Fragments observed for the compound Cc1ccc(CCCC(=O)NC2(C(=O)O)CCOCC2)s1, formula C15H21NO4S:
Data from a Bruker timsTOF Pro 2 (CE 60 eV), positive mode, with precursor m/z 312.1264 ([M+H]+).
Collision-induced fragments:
MZ                  Relative intensity
---------------------------------------
111.027             999
125.042             145
97.011              128
134.019             91
105.070             76
77.039              75
91.055              67
149.042             52
100.076             51
139.058             47
78.047              44
79.055              33
124.034             32
99.044              31
115.055             30
116.062             30
Collision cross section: 249.4
